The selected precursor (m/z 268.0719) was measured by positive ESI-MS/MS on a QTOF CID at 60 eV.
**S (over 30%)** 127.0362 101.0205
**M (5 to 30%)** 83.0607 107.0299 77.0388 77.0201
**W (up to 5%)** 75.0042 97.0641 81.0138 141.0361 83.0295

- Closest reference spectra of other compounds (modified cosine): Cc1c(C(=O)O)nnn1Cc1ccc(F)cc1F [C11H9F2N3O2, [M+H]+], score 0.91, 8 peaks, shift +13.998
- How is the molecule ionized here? [M+H]+
- Formula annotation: C12H11F2N3S
- Parent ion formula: C12H12F2N3S+
- Anything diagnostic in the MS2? 77.0388 = phenyl
- Compound: 2-{[(2,3-difluorophenyl)methyl]sulfanyl}-6-methylpyrimidin-4-amine
- What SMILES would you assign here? Cc1cc(N)nc(SCc2cccc(F)c2F)n1
